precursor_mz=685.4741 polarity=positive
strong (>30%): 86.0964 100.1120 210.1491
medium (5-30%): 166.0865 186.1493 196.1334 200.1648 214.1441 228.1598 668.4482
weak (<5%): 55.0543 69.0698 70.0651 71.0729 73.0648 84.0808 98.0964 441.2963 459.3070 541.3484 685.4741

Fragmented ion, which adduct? [M+NH4]+. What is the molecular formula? C35H61N3O9. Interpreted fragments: 668.4482 C35H62N3O9+, 86.0964 C5H12N+. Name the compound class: Depsipeptides. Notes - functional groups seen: lactone, lactam. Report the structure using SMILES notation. CCC(C)C1C(=O)OC(C(C)C)C(=O)N(C)C(C(C)C)C(=O)OC(C(C)C)C(=O)N(C)C(C(C)C)C(=O)OC(CC(C)C)C(=O)N1C. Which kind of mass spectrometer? Orbitrap ID-X. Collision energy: merged NCE 15/20/60.
